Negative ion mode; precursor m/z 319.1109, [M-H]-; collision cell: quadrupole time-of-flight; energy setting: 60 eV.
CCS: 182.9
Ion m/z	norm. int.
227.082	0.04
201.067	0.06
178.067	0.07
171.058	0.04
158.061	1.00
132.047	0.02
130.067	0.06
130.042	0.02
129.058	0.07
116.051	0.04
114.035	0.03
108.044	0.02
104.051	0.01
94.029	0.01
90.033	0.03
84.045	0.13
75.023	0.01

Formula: C16H17FN2O4
Smiles: O=C(NC1(C(=O)O)CCC1)c1cc(N2CCCC2=O)ccc1F
